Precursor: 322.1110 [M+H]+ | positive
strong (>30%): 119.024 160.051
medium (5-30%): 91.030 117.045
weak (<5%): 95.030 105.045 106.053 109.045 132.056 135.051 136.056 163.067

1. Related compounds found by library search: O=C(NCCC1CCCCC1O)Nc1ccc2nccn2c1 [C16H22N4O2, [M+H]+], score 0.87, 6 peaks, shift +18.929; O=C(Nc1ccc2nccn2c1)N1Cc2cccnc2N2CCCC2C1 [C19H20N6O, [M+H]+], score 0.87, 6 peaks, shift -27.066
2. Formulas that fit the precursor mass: C17H12FN5O (+3.5 ppm), C16H16FNO5 (+7.7 ppm), C15H22Cl2FNO (-7.9 ppm); 50 CHNOPSFCl formulas within 10 ppm
3. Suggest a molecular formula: C17H12FN5O
4. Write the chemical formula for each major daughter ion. 160.051 C8H6N3O+, 109.045 C7H6F+
5. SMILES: O=C(Nc1ccc2nccn2c1)c1ccn(-c2ccc(F)cc2)n1
6. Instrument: Bruker timsTOF Pro 2
7. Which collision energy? 60 eV
